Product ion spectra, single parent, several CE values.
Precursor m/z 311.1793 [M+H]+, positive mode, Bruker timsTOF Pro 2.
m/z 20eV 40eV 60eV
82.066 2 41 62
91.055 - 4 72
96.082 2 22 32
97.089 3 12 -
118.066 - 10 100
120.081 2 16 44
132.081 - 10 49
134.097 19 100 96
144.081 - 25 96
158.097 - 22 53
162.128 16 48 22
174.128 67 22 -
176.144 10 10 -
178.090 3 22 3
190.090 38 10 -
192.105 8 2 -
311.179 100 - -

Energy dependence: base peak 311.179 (C16H27N2O2S+) at low CE -> 118.066 (C8H8N+) at high CE.
Formula: C16H26N2O2S
Smiles: CCC1CN(C)c2ccccc2CN1CCS(=O)(=O)CC
